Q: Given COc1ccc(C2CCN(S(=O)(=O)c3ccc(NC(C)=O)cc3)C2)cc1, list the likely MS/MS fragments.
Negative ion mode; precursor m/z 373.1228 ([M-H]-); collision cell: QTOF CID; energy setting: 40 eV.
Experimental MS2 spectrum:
strong (>30%): 133.053 [C8H7NO-] 149.048
medium (5-30%): 373.124 [C19H21N2O4S-] 197.016 118.030 [C7H4NO-] 134.025
weak (<5%): 155.004 [C6H5NO2S-] 331.113 [C17H19N2O3S-]
